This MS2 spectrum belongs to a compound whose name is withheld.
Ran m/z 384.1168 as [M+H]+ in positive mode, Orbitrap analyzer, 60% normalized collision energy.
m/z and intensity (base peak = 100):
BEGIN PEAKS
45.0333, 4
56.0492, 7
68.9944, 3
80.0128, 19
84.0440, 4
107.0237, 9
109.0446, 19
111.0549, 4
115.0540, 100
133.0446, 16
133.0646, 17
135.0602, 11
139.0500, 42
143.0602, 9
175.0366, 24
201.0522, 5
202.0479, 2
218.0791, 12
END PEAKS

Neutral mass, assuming [M+H]+: 384.1168 - 1.0073 = 383.1095 Da.
Mass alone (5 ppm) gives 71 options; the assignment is C17H16F3N3O4, error +0.6 ppm, RDBE 10.
Formulas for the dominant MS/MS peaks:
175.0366 C8H6F3O+, loss of C9H11N3O3
139.0500 C6H7N2O2+, loss of C11H10F3NO2
133.0646 C9H9O+, loss of C8H8F3N3O3
115.0540 C9H7+, loss of C8H10F3N3O4
80.0128 C4H2NO+, loss of C13H15F3N2O3
Substructures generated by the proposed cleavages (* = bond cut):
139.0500 *Cn1cc(C(=O)OC)cn1
133.0646 *Oc1ccc(C2(*)CC2)cc1
115.0540 *c1ccc(C2(*)CC2)cc1
80.0128 *C(=O)NC1(*)CC1
Everything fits COC(=O)c1cnn(CC(=O)NC2(c3ccc(OC(F)(F)F)cc3)CC2)c1, a C17H16F3N3O4 molecule.
